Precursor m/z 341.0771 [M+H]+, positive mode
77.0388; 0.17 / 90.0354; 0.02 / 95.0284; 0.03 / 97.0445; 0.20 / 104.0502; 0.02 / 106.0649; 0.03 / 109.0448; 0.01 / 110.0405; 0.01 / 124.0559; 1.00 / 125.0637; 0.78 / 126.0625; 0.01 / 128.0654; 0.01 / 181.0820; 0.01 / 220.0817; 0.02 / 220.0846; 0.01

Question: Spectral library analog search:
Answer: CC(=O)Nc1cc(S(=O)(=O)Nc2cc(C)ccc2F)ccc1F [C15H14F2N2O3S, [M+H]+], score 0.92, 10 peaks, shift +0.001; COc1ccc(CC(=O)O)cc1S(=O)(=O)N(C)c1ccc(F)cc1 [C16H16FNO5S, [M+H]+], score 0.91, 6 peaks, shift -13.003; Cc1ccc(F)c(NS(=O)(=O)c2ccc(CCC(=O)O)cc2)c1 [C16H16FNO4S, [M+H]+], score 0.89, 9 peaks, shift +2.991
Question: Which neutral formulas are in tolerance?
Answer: C15H14F2N2O3S (+1.5 ppm), C11H13FN8S2 (+2.8 ppm), C12H18ClF5OS (+3.3 ppm); 116 CHNOPSFCl formulas within 10 ppm
Question: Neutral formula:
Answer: C15H14F2N2O3S
Question: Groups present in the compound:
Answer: amide, aniline nitrogen, sulfonamide, benzene ring, aryl fluoride
Question: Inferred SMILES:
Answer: CC(=O)Nc1cc(S(=O)(=O)Nc2ccc(F)c(C)c2)ccc1F
Question: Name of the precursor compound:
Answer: N-{2-fluoro-5-[(4-fluoro-3-methylphenyl)sulfamoyl]phenyl}acetamide
Question: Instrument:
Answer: Bruker timsTOF Pro 2
Question: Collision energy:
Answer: 60 eV
Question: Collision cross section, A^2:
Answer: 180.6
